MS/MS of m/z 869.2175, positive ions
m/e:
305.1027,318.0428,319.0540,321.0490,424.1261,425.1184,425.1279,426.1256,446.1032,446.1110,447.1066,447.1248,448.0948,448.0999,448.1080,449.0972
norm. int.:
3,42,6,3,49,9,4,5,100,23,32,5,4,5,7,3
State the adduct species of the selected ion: [2M+Na]+
Give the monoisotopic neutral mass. 423.1140
What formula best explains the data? C23H21NO5S
Top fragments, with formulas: 446.1032 C23H21NNaO5S+; 318.0428 C15H12NO5S+
Candidate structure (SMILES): CCc1ccc(C2c3c(oc4ccccc4c3=O)C(=O)N2C2CCS(=O)(=O)C2)cc1
Instrument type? Bruker timsTOF Pro 2
Which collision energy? 60 eV
CCS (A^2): 273.8
